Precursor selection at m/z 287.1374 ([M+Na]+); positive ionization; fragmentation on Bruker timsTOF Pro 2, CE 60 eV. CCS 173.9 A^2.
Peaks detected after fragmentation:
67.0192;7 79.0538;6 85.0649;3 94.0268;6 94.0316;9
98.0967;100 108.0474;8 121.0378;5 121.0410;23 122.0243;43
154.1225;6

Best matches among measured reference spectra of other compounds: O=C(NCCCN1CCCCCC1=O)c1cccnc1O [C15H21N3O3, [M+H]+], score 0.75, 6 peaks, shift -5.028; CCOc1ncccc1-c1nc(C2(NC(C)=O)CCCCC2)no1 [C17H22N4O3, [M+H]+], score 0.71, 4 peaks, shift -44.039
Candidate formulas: C7H20N8OS (+0.4 ppm), C14H20N2O3 (+3.0 ppm), C13H25ClO3 (-3.9 ppm), C12H17FN6 (-6.4 ppm), C11H24N2O3S (-9.8 ppm); 13 CHNOPSFCl formulas within 10 ppm
Molecular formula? C14H20N2O3
Give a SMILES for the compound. COc1cccc(NC(=O)CNCC2CCCO2)c1
